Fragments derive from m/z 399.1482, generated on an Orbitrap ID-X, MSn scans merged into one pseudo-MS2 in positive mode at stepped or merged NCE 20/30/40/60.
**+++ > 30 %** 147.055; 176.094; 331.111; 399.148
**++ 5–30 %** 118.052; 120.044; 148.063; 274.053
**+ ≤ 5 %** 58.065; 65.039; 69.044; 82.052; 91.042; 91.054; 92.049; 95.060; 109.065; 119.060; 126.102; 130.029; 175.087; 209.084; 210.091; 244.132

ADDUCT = [M+H]+
FORMULA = C20H22N4O3S
SMILES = Cc1ccc(S(=O)(=O)Nc2ccccc2C(=O)NCCCn2ccnc2)cc1
